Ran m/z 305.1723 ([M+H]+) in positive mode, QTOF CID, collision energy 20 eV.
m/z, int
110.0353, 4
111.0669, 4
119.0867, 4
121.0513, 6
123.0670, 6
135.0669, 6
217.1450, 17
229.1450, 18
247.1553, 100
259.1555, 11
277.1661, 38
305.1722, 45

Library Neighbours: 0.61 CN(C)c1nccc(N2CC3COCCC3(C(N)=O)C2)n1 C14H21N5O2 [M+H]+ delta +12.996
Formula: C14H20N6O2
Smiles: OCC12CCCCC1(CO)CN(c1nccn3nnnc13)C2
